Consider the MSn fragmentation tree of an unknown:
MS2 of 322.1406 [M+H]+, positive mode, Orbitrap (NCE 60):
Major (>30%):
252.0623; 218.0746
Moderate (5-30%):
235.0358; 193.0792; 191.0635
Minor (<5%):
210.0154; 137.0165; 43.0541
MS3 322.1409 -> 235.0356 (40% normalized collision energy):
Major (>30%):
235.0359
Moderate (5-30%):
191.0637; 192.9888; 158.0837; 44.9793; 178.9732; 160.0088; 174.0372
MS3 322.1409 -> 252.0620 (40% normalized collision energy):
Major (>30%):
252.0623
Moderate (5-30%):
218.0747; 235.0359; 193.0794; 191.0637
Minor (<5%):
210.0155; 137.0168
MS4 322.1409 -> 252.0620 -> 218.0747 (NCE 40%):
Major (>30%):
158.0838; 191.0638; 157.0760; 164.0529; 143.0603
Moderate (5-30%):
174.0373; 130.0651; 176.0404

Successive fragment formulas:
C16H24N3S2+ -(C5H13N)-> C11H11N2S2+
C16H24N3S2+ -(C5H10)-> C11H14N3S2+ -(H2S)-> C11H12N3S+
Give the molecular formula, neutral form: C16H23N3S2
Resolved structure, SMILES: CC(C)CCSc1nc(N)c2c3c(sc2n1)CC(C)CC3
Structure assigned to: 2-(isopentylsulfanyl)-7-methyl-5,6,7,8-tetrahydro[1]benzothieno[2,3-d]pyrimidin-4-ylamine
